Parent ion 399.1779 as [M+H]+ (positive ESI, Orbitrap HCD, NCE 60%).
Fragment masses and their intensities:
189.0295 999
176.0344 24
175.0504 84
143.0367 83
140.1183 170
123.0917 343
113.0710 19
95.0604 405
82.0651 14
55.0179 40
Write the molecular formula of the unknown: C19H22N6O4. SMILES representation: Cc1[nH]ncc1CCCNC(=O)CCNC(=O)c1cc2cccc([N+](=O)[O-])c2[nH]1.
